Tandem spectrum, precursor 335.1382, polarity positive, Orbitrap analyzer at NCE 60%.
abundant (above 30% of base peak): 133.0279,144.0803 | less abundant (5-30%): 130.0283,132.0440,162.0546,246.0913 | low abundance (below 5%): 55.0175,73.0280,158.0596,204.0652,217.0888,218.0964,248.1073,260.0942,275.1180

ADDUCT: [M+H]+
CANDIDATE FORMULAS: C8H18F4N8S (-0.6 ppm), C10H24FN2O7P (+1.2 ppm), C20H18N2O3 (-2.5 ppm), C20H21ClF2 (+2.8 ppm); 32 CHNOPSFCl formulas within 5 ppm
FORMULA: C20H18N2O3
FRAGMENTS: 275.1180 C18H15N2O+, 246.0913 C17H12NO+, 162.0546 C9H8NO2+, 158.0596 C10H8NO+, 144.0803 C10H10N+, 132.0440 C8H6NO+, 130.0283 C8H4NO+, 73.0280 C3H5O2+
NEUTRAL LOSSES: C2H4O2 (acetic acid) to 275.1180
GROUPS: carboxylic acid; lactam; benzene ring; indole
SMILES: c1cccc2[nH]c(C)c(C3c4ccccc4C(=O)N3CCC(=O)O)c12
